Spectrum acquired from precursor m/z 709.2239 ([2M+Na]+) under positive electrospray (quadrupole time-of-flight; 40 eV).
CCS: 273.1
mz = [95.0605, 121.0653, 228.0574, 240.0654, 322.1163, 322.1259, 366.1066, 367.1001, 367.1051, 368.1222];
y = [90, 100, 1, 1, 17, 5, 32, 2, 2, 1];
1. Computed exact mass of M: 343.1168
2. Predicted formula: C17H17N3O5
3. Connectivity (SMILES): COc1ccc(OC)c(-c2cc(C(=O)OCc3cnn(C)c3)no2)c1
